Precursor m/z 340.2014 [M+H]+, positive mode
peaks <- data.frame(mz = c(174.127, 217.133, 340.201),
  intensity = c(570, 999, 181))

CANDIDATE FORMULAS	C12H29N5O4S (+0.3 ppm), C15H26ClN7 (+0.9 ppm), C20H25N3O2 (-1.6 ppm), C13H30FN5S2 (+4.3 ppm), C14H30ClN3O4 (+4.8 ppm); 14 CHNOPSFCl formulas within 5 ppm
FORMULA	C20H25N3O2
FRAGMENTS	217.133 C13H17N2O+; 174.127 C12H16N+
GROUPS	methoxy; aniline nitrogen; urea; benzene ring
SMILES	COc1ccccc1NC(=O)NCCc1ccc2c(c1)CCCN2C
INSTRUMENT	Orbitrap ID-X
COLLISION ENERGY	15% (normalized)
